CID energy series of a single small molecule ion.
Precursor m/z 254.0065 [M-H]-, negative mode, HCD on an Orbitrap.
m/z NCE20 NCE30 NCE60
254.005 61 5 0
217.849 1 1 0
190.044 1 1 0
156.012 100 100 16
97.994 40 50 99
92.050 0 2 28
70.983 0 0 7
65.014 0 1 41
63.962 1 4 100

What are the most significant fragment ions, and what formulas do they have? 97.994 C3H2N2S-; 92.050 C6H6N-; 63.962 O2S-. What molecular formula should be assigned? C9H9N3O2S2. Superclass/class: Benzenesulfonamides. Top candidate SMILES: Nc1ccc(S(=O)(=O)Nc2nccs2)cc1. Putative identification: sulfathiazole.
